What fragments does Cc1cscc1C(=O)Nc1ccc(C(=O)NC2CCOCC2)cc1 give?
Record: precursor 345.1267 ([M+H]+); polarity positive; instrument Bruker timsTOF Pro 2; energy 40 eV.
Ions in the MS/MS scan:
Strong: [125.006]
Medium: [121.029 / 127.003 / 244.043]
Weak: [97.011]
CCS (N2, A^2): 192.3
